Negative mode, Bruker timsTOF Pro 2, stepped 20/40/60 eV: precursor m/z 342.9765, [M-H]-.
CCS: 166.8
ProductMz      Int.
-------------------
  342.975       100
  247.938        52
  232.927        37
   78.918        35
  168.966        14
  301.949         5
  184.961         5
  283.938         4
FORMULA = C12H13BrN2O3S
SMILES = Cc1cc(CNS(=O)(=O)c2ccc(Br)cc2C)on1
